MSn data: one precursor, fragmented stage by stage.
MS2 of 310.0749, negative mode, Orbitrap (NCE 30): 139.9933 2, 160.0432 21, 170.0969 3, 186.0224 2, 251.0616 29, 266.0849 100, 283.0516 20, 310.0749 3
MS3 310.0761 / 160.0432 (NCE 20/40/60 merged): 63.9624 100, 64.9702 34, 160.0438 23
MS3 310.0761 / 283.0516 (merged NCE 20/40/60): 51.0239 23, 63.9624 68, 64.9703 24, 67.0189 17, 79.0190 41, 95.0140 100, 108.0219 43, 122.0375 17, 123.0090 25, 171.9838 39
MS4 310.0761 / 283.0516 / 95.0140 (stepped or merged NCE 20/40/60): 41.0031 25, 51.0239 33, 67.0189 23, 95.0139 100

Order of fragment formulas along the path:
C14H16NO5S-, minus C8H6O3 gives C6H10NO2S-
C14H16NO5S-, minus C2H3 gives C12H13NO5S-
{"adduct": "[M-H]-", "formula": "C14H17NO5S", "smiles": "COc1cc(C(=O)O)ccc1S(=O)(=O)NC1CC=CCC1"}
